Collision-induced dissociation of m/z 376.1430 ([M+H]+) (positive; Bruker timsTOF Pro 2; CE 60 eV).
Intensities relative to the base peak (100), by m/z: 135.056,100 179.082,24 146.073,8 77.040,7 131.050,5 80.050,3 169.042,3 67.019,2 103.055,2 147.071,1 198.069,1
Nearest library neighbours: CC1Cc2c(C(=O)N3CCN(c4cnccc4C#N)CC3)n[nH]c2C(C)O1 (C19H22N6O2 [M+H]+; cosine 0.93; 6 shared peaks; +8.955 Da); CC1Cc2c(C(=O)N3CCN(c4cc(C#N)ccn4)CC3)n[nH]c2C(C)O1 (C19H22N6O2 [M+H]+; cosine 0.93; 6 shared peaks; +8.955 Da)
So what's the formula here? C19H22ClN3O3
Notable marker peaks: 77.040 = phenyl
Functional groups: amide, methoxy, benzene ring, pyrazole, aryl chloride
Tentative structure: COc1cc2c(cc1Cl)CN(C(=O)c1n[nH]c3c1CC(C)OC3C)CC2
